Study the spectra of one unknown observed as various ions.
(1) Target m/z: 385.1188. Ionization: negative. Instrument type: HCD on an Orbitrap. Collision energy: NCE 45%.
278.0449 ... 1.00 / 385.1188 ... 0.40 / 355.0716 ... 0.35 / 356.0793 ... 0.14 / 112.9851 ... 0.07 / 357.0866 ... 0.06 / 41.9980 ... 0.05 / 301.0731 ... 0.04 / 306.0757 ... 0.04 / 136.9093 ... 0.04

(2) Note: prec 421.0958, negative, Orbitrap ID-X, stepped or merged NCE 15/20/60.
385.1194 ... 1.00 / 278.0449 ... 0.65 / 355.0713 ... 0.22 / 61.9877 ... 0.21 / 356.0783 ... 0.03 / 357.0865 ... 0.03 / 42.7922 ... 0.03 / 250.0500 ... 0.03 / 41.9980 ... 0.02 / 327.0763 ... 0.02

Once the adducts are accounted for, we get 386.1261 from 385.1188 as [M-H]-; 386.1264 from 421.0958 as [M+Cl]-.
Question: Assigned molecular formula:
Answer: C23H18N2O4
Question: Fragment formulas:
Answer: from the [M-H]- precursor, 357.0866 C21H13N2O4-; 356.0793 C21H12N2O4-; 355.0716 C21H11N2O4-; 278.0449 C16H8NO4-; 41.9980 CNO-
Question: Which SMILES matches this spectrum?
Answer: CCOc1ccccc1-c1cc(=O)c2ccc(NC(=O)c3ccncc3)cc2o1
